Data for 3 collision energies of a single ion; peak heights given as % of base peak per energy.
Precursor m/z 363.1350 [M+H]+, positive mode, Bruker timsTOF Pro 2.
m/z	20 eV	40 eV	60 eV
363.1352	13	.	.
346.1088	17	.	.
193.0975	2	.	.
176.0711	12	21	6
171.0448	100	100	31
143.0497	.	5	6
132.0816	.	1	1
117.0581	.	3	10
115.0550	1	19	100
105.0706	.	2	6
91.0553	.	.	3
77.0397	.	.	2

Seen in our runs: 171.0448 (C11H7O2+) tops the low-energy scan, 115.0550 (C9H7+) tops the high-energy scan.
Formula	C21H18N2O4
Smiles	O=C(NCc1cccc(N2CCOC2=O)c1)c1cc2ccccc2cc1O
